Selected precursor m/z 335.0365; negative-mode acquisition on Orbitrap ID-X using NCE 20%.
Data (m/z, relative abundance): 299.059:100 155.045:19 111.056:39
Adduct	[M+Cl]-
Neutral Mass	300.0677
Candidate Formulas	C13H14ClFN2O3 (-2.0 ppm), C11H14Cl2N6 (+4.7 ppm), C12H11F3N4S (+4.8 ppm); 26 CHNOPSFCl formulas within 5 ppm
Formula	C13H14ClFN2O3
Smiles	O=C(O)CC1C(=O)NCCN1Cc1ccc(F)cc1Cl
